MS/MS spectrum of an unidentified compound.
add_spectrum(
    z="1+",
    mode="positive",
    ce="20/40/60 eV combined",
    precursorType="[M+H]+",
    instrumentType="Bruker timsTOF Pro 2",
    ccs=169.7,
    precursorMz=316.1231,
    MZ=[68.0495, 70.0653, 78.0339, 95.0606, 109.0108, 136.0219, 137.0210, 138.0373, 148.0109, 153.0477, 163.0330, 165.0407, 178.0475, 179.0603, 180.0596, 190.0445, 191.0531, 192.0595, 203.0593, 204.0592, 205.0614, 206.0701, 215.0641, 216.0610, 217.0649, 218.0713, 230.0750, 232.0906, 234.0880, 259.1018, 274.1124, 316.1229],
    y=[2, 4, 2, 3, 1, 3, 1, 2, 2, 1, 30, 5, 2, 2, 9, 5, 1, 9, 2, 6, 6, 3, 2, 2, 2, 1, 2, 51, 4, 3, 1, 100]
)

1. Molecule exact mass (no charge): 315.1154
2. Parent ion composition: C15H18N5OS+
3. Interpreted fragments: 232.0906 C12H14N3S+; 204.0592 C10H10N3S+; 192.0595 C9H10N3S+; 180.0596 C8H10N3S+; 163.0330 C8H7N2S+
4. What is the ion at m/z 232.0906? C12H14N3S+
5. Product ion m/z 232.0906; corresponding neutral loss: C3H4N2O
6. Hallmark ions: 70.0653 = pyrrolinium (proline/pyrrolidine immonium)
7. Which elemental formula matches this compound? C15H17N5OS
8. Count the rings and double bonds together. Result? 10
9. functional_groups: aniline nitrogen, pyrrolidine, thiophene, pyrimidine
10. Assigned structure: Cc1nc(C2CCCN2c2ncnc3sc(C)c(C)c23)no1
